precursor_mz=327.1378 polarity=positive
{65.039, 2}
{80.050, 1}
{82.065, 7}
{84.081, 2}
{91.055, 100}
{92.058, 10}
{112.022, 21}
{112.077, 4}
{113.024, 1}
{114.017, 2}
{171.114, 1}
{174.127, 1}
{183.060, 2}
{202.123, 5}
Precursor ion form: [M+H]+. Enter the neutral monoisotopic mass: 326.1300. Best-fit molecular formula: C15H22N2O4S. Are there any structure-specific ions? 91.055 = benzyl/tropylium. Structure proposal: O=C(NCCO)C1CCN(S(=O)(=O)Cc2ccccc2)CC1. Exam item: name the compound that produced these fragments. N-(2-hydroxyethyl)-1-phenylmethanesulfonylpiperidine-4-carboxamide. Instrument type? Bruker timsTOF Pro 2. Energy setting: 40 eV. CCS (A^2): 168.2.
